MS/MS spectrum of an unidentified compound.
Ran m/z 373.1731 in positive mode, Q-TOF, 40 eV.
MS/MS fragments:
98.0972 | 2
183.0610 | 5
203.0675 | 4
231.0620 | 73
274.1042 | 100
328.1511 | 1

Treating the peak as [M+H]+ leaves a neutral of 373.1731 - 1.0073 = 372.1658 Da.
Against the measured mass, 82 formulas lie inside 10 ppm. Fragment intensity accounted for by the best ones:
C16H20N8O3 0.0 ppm, 100%
C12H25FN4O8 +0.5 ppm, 100%
C13H29N2O8P -0.9 ppm, 100%
C21H22F2N2O2 +2.4 ppm, 100%
C15H24N4O7 +3.6 ppm, 100%
Both C21H22F2N2O2 and C16H20N8O3 account for the product ions equally. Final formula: C21H22F2N2O2 (+2.4 ppm, RDBE 11).
So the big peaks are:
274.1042 C16H14F2NO+, loss of C5H9NO
231.0620 C14H9F2O+, loss of C7H14N2O
203.0675 C13H9F2+, loss of C8H14N2O2
183.0610 C13H8F+, loss of C8H15FN2O2
Our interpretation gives 4-{2,4'-difluoro-2'-methyl-[1,1'-biphenyl]-4-carbonyl}-3-(propan-2-yl)piperazin-2-one (C21H22F2N2O2): Cc1cc(F)ccc1-c1ccc(C(=O)N2CCNC(=O)C2C(C)C)cc1F
